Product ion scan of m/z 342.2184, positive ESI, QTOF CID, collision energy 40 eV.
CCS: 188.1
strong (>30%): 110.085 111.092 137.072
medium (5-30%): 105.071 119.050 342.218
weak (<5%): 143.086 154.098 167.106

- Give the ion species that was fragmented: [M+H]+
- Neutral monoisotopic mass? 341.2103
- Which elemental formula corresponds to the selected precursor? C20H28N3O2+
- From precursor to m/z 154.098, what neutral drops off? C13H16O
- So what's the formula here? C20H27N3O2
- How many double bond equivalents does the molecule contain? 9
- Give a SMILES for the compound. Cc1ccccc1C1(CNC(=O)c2c(C)nn(C)c2C)CCOCC1
